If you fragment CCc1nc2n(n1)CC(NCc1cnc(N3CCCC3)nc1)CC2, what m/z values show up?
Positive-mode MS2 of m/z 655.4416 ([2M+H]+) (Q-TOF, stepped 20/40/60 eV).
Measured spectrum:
150.102,5%  162.101,34%  179.129,7%  328.224,100%
